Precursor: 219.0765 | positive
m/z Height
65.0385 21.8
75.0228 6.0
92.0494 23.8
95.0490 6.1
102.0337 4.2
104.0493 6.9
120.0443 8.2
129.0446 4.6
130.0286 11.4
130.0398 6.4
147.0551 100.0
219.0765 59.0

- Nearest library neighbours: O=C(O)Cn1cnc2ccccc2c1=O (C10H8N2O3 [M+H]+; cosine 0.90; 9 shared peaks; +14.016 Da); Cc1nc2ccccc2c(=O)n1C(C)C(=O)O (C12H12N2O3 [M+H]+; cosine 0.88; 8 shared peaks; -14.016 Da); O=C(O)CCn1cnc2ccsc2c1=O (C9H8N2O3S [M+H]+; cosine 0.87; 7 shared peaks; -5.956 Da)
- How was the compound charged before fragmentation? [M+H]+
- What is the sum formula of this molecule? C11H10N2O3
- Structure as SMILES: O=C(O)CCn1cnc2ccccc2c1=O
- Instrument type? Orbitrap ID-X, MSn scans merged into one pseudo-MS2
- CE: stepped or merged NCE 20/40/45/60
